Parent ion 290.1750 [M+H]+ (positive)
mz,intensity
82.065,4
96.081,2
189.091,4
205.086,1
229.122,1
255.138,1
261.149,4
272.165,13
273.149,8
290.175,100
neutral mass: 289.1678
formula: C17H23NO3
precursor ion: C17H24NO3+
fragments: 273.149 C17H21O3+; 272.165 C17H22NO2+; 261.149 C16H21O3+; 189.091 C12H13O2+; 82.065 C5H8N+
class: Indanes / Indanones
smiles: COc1cc2c(cc1OC)C(=O)C(CC1CCNCC1)C2
instrument: Orbitrap ID-X
collision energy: NCE 20
